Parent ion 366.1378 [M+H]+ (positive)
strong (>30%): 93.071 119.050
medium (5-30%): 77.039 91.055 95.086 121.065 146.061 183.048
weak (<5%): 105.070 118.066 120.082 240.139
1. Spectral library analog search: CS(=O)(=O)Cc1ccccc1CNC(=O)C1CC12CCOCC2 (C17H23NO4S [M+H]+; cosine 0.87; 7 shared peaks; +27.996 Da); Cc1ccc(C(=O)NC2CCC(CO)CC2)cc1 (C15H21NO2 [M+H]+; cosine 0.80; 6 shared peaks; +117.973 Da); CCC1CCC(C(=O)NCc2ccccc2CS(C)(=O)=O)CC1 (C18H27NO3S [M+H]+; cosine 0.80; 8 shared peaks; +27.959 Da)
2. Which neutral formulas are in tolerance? C8H19ClF3N9O2 (+0.8 ppm), C18H23NO5S (+2.3 ppm), C18H24ClN3OS (-6.4 ppm); 86 CHNOPSFCl formulas within 10 ppm
3. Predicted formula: C18H23NO5S
4. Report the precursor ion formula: C18H24NO5S+
5. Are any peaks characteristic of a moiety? 91.055 = benzyl/tropylium, 77.039 = phenyl
6. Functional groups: carboxylic acid; amide; sulfone; benzene ring
7. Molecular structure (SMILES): CS(=O)(=O)Cc1ccccc1CNC(=O)C1(C(=O)O)CC2(CCC2)C1
8. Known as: 2-({[2-(methanesulfonylmethyl)phenyl]methyl}carbamoyl)spiro[3.3]heptane-2-carboxylic acid
9. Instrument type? Bruker timsTOF Pro 2
10. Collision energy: 40 eV
11. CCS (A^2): 180.6
